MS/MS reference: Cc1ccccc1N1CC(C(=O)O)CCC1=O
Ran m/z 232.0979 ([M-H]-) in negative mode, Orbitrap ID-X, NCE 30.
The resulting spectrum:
69.0341, 0.02 C4H5O-
81.0341, 0.05 C5H5O-
106.0658, 0.10 C7H8N-
188.1077, 1.00 C12H14NO-
232.0976, 0.03 C13H14NO3-
